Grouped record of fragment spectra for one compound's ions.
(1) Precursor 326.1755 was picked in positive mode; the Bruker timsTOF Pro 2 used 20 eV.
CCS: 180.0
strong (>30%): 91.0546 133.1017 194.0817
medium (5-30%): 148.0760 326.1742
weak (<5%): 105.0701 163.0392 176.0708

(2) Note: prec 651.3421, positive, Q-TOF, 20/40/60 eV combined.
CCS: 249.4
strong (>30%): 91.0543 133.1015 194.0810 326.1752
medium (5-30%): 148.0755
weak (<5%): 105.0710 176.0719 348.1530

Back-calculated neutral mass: 325.1682 from 326.1755 as [M+H]+, 325.1674 from 651.3421 as [2M+H]+.
Formula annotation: C20H23NO3. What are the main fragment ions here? from the [M+H]+ precursor, 194.0817 C10H12NO3+, 148.0760 C9H10NO+, 133.1017 C10H13+, 105.0701 C8H9+, 91.0546 C7H7+. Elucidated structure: CC(C)C(c1ccccc1)N(C)C(=O)c1cccc(CC(=O)O)c1.
